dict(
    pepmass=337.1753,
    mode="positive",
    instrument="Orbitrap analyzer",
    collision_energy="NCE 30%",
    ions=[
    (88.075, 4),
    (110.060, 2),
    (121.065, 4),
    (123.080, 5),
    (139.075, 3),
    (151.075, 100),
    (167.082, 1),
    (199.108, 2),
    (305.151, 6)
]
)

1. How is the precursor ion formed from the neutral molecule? [M+H]+
2. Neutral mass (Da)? 336.1685
3. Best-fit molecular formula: C17H24N2O5
4. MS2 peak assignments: 305.151 C16H21N2O4+; 151.075 C9H11O2+; 139.075 C8H11O2+; 123.080 C8H11O+; 121.065 C8H9O+; 88.075 C4H10NO+
5. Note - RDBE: 7
6. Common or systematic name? N-(2,5-DIMETHOXYBENZYL)-1-(2-METHOXYETHYL)-5-OXO-3-PYRROLIDINECARBOXAMIDE
7. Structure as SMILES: COCCN1CC(C(=O)NCc2cc(OC)ccc2OC)CC1=O
